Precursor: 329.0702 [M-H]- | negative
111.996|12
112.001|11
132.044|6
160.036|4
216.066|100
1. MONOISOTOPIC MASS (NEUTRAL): 330.0771
2. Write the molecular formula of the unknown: C17H15ClN2O3
3. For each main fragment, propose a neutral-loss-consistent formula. 216.066 C12H10NO3-; 132.044 C8H6NO-; 111.996 C5H3ClN-
4. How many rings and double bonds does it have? 11
5. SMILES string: O=C(NC1CC1c1ccc2c(c1)OCCO2)c1ccncc1Cl
6. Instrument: Bruker timsTOF Pro 2
7. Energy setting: stepped 20/40/60 eV
8. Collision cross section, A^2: 184.6
